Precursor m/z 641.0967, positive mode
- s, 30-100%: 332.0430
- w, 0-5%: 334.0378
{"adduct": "[2M+Na]+", "formula": "C11H11N5O4S", "precursor_ion": "C22H22N10NaO8S2+", "instrument": "Bruker timsTOF Pro 2", "collision_energy": "20 eV", "ccs": "241.8"}
